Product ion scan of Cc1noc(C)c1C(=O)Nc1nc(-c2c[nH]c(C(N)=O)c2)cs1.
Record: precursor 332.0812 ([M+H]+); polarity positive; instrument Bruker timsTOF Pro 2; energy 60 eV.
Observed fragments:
(77.0389,10) / (80.0496,17) / (82.0290,100) / (91.0545,6) / (93.0707,6) / (106.0649,6) / (107.0608,15) / (108.0675,11) / (120.0811,20) / (121.0888,20) / (124.0396,12) / (164.0285,7)
Collision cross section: 180.6
